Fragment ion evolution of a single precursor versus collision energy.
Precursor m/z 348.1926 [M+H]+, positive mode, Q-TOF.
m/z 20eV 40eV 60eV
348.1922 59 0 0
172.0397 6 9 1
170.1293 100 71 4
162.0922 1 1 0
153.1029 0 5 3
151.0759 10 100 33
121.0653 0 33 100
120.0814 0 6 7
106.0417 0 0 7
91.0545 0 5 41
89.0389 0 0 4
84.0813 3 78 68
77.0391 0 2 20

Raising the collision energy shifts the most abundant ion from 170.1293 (C8H16N3O+) to 121.0653 (C8H9O+).
Question: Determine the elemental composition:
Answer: C18H25N3O4
Question: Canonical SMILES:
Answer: COc1ccc(CC(=O)N2CCCC(N3CCNC3=O)C2)c(OC)c1
